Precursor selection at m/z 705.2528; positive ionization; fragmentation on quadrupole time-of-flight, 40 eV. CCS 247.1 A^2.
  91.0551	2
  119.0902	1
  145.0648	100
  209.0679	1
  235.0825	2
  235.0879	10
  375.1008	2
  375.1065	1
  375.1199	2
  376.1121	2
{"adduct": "[2M+H]+", "neutral_mass": "352.1223", "formula": "C20H17FN2O3", "fragments": "235.0879 C12H12FN2O2+, 145.0648 C10H9O+", "smiles": "CC(NC(=O)C1CC(=O)Nc2cc(F)ccc21)c1cc2ccccc2o1"}
